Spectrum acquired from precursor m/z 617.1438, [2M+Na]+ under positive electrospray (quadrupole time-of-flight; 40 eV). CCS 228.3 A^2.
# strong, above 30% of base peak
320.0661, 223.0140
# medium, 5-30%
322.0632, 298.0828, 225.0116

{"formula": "C14H16ClNO4", "fragments": "320.0661 C14H16ClNNaO4+"}
